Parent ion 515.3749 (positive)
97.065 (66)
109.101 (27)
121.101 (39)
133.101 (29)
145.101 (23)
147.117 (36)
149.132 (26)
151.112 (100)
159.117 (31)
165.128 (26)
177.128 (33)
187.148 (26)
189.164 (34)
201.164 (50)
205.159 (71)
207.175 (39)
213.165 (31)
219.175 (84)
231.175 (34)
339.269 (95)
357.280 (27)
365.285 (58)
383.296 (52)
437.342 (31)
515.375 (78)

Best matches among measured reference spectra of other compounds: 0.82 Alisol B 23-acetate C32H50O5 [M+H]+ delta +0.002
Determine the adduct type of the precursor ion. [M+H-H2O]+
Neutral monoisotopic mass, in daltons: 532.3764
Which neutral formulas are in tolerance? C22H51ClF2N8O2 (-1.8 ppm), C32H52O6 (+3.4 ppm), C27H50F2N4O4 (-3.4 ppm), C26H45FN10O (+3.8 ppm); 37 CHNOPSFCl formulas within 5 ppm
What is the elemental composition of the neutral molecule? C32H52O6
SMILES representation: CC(=O)OC(C(O)CC(C)C1=C2CC(O)C3C4(C)CCC(=O)C(C)(C)C4CCC3(C)C2(C)CC1)C(C)(C)O
Identify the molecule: alisol A 24-acetate
MS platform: Orbitrap ID-X
Energy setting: 20% (normalized)
